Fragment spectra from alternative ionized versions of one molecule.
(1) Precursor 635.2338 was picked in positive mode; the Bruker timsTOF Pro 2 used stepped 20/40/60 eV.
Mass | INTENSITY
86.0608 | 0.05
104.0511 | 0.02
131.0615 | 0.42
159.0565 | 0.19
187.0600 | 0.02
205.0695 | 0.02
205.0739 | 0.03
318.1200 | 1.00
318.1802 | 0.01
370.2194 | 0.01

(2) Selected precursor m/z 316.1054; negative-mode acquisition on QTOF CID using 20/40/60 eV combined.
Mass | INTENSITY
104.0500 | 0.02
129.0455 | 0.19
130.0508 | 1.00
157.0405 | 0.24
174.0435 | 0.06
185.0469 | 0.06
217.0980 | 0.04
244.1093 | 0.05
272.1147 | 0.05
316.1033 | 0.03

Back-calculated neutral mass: 317.1133 from 635.2338 as [2M+H]+, 317.1127 from 316.1054 as [M-H]-.
Based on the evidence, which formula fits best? C14H15N5O4
Which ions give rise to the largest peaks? from the [M-H]- precursor, 272.1147 C13H14N5O2-; 185.0469 C9H5N4O-; 130.0508 C5H8NO3-
Best-matching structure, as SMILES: c1cc(-n2cnnn2)ccc1CC(=O)N1CCOCC1C(=O)O
